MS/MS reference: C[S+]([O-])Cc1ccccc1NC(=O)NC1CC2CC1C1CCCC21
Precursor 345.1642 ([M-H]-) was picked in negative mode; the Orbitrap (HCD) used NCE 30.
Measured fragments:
HIGH: 48.975 / 105.058 / 106.066 / 107.037 / 116.050 / 122.061 / 168.048. MID: 60.975 / 63.962 / 76.970 / 120.045 / 243.075 / 281.166 / 282.173 / 287.065.
